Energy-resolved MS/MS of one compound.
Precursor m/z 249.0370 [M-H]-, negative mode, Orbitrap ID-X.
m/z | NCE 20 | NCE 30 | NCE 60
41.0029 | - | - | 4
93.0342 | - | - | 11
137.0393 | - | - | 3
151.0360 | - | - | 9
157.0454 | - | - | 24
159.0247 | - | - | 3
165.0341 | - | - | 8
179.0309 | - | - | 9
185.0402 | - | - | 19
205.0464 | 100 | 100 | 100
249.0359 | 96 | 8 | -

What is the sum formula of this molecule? C13H8F2O3. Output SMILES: O=C(O)c1cc(-c2ccc(F)cc2F)ccc1O. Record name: diflunisal.
